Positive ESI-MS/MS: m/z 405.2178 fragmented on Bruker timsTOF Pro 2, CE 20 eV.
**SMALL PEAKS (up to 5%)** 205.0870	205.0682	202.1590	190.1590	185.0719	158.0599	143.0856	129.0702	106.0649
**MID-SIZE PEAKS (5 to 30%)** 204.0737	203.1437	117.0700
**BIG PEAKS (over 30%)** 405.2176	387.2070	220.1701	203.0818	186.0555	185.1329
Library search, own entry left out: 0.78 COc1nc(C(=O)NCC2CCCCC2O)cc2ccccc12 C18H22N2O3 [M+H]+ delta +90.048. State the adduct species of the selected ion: [M+H]+. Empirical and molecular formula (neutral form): C25H28N2O3. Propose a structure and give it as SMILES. O=C(Cc1cc2ccccc2[nH]c1=O)NC(c1ccccc1)C1(CO)CCCCC1.
